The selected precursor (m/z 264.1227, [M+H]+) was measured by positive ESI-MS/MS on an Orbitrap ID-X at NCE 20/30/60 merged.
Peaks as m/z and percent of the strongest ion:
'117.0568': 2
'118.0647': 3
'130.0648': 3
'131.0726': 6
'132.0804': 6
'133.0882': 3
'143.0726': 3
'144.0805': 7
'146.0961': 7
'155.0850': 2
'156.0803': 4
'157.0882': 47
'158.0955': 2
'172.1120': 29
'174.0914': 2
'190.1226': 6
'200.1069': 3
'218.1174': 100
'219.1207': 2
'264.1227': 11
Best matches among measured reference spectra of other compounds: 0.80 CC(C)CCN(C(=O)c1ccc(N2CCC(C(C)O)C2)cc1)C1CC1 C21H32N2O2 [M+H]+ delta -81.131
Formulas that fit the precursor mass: C12H19F2NOS (-0.4 ppm), C14H17NO4 (-1.3 ppm), C9H18ClN5O2 (+2.0 ppm), C9H17F4NO3 (+3.7 ppm), C7H14FN7O3 (+4.6 ppm); 8 CHNOPSFCl formulas within 5 ppm
Suggest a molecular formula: C14H17NO4
Major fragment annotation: 218.1174 C13H16NO2+, 172.1120 C12H14N+, 157.0882 C11H11N+
Report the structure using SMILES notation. CC(O)(CN1C(=O)C(C)(C)c2ccccc21)C(=O)O
